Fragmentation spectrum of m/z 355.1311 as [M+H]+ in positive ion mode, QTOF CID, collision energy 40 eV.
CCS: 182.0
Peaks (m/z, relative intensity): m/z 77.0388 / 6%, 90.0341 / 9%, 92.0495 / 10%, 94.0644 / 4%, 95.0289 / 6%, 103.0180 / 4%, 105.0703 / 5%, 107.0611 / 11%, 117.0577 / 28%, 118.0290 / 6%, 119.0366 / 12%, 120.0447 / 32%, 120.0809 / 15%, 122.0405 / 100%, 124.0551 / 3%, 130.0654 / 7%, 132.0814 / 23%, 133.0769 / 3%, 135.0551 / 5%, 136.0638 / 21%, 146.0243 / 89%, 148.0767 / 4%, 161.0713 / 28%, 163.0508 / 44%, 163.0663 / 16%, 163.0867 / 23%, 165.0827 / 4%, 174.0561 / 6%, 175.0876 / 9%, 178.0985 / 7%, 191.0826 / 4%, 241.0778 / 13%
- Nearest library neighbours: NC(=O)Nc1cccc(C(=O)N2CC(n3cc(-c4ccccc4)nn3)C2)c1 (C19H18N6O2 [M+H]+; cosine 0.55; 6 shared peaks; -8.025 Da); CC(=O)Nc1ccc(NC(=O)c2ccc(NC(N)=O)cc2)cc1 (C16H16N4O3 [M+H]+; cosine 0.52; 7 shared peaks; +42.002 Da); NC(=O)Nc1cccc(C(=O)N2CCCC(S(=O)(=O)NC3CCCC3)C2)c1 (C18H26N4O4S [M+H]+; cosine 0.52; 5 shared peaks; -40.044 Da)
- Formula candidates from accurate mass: C17H15FN6O2 (-0.6 ppm), C19H18F4O2 (-1.3 ppm), C19H24ClFOS (+5.0 ppm); 85 CHNOPSFCl formulas within 10 ppm
- Write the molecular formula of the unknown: C17H15FN6O2
- Major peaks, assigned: 163.0867 C9H11N2O+; 163.0508 C8H7N2O2+; 161.0713 C9H9N2O+; 146.0243 C8H4NO2+; 120.0447 C7H6NO+
- Calculate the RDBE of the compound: 13
- SMILES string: CC(C(=O)Nc1ccc(C(N)=O)cc1)n1nnc(-c2ccc(F)cc2)n1
